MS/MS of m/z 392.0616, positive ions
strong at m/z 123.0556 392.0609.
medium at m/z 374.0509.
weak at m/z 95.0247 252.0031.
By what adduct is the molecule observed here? [M+H]+. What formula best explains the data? C17H18BrN3O3. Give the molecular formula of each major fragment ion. 374.0509 C17H17BrN3O2+, 123.0556 C6H7N2O+, 95.0247 C4H3N2O+. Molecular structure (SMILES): C(=O)(O)C1CN(C(=O)c2cnn(CC)c2)CC1c1ccc(Br)cc1. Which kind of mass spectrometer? Bruker timsTOF Pro 2. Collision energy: 20 eV. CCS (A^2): 189.1.
